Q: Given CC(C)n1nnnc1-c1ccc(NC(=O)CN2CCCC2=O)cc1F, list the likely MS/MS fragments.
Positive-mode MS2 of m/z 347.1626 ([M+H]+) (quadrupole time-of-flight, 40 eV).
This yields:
m=70.0660;h=8 <C4H8N+>,m=98.0608;h=100 <C5H8NO+>,m=126.0556;h=6 <C6H8NO2+>,m=137.0513;h=3 <C7H6FN2+>
Collision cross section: 186.7
